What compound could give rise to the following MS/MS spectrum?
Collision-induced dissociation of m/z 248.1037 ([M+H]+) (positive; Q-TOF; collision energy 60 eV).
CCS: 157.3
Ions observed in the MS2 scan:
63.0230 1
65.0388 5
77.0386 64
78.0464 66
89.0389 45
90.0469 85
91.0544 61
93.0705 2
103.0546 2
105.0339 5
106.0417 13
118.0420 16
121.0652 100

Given [M+H]+, one obtains M = 248.1037 - 1.0073 = 247.0964 Da.
Note: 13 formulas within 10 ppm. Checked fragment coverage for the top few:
C12H13N3O3 +3.0 ppm, 100%
C10H15F2N3S +3.8 ppm, 100%
C10H10FN7 -7.1 ppm, 97%
Result: C12H13N3O3 (+3.0 ppm, RDBE 8). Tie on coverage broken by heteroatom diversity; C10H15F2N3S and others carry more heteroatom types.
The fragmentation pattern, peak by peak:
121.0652 C8H9O+, loss of C4H5N3O2
105.0339 C7H5O+, loss of C5H9N3O2; benzoyl
91.0544 C7H7+, loss of C5H7N3O3; benzyl/tropylium
90.0469 C7H6+, loss of C5H8N3O3
89.0389 C7H5+, loss of C5H9N3O3
78.0464 C6H6+, loss of C6H8N3O3
77.0386 C6H5+, loss of C6H9N3O3; phenyl
Best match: methyl 4-{[(5-methyl-1,3,4-oxadiazol-2-yl)amino]methyl}benzoate (C12H13N3O3), SMILES COC(=O)c1ccc(CNc2nnc(C)o2)cc1
